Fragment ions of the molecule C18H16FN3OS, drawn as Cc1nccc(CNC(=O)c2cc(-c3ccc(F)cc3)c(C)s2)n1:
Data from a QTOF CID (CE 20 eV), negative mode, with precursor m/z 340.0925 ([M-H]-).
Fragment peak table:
[120.0562,7.2] [148.0515,100.0] [191.0337,85.6] [340.0934,23.9]
